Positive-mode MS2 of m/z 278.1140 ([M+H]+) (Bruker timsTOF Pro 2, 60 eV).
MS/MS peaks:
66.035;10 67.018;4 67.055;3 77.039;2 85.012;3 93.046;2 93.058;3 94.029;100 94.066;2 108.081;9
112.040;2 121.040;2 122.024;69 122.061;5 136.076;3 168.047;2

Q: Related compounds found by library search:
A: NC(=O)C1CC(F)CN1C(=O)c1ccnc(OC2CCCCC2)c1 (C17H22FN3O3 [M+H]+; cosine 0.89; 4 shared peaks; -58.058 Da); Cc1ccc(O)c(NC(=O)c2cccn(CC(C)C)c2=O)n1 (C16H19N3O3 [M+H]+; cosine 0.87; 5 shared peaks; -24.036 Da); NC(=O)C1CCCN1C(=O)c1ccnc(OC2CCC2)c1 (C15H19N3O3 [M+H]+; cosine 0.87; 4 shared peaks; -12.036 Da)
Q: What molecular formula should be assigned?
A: C13H15N3O4
Q: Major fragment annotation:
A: 122.024 C6H4NO2+; 94.029 C5H4NO+; 66.035 C4H4N+
Q: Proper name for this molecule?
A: N-[2,5-dioxo-1-(propan-2-yl)pyrrolidin-3-yl]-2-hydroxypyridine-3-carboxamide
Q: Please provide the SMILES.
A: CC(C)N1C(=O)CC(NC(=O)c2cccnc2O)C1=O
